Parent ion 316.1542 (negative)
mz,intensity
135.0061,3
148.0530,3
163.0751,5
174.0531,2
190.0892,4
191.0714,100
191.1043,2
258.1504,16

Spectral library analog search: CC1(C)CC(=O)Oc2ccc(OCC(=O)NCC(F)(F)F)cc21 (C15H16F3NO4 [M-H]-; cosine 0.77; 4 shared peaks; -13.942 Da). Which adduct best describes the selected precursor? [M-H]-. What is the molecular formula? C18H23NO4. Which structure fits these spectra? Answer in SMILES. CC1(C)CC(=O)Oc2ccc(OCC(=O)NC3CCCC3)cc21. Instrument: Bruker timsTOF Pro 2. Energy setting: 40 eV. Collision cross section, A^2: 180.2.
